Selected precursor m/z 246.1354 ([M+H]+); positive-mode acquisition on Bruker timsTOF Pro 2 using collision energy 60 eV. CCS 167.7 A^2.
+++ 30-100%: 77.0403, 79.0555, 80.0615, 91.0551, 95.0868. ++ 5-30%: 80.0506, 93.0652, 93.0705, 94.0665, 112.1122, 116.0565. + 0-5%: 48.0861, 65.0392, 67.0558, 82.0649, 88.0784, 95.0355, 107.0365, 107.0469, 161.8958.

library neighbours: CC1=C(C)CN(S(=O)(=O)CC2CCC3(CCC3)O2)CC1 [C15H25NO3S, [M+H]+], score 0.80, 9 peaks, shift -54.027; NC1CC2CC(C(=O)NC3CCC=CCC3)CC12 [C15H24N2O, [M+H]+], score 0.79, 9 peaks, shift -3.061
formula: C12H15N5O
groups: amide, nitrile
smiles: N#Cc1ncn(CC(=O)NCC2(C3CC3)CC2)n1
